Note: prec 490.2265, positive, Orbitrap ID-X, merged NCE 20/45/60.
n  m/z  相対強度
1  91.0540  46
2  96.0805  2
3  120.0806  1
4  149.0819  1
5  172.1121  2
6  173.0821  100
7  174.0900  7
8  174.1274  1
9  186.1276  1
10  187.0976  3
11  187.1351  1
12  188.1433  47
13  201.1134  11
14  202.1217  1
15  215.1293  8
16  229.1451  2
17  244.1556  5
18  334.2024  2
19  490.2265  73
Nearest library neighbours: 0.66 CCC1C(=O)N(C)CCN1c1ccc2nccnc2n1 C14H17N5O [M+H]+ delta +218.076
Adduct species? [M+H]+
Based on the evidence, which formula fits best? C27H31N5O2S
Ring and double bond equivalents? 15
Elucidated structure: Cc1ccc(S(=O)(=O)n2ccc3c(N(C)C4CN(Cc5ccccc5)CCC4C)ncnc32)cc1
